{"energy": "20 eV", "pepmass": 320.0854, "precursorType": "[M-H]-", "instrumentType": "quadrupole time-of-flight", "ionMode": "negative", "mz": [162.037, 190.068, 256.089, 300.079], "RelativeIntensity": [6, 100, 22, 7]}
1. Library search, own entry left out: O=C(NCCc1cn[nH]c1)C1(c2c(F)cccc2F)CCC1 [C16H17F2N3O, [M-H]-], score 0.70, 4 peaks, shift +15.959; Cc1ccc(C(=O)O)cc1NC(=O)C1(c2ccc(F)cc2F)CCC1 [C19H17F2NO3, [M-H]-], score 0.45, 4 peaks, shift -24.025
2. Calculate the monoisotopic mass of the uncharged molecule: 321.0925
3. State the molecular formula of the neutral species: C15H13F2N3O3
4. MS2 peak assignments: 300.079 C15H11FN3O3-, 256.089 C14H11FN3O-, 190.068 C11H9FNO-
5. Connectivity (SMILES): O=C(O)c1cc(NC(=O)C2(c3c(F)cccc3F)CCC2)n[nH]1
6. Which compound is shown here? 3-[1-(2,6-difluorophenyl)cyclobutaneamido]-1H-pyrazole-5-carboxylic acid
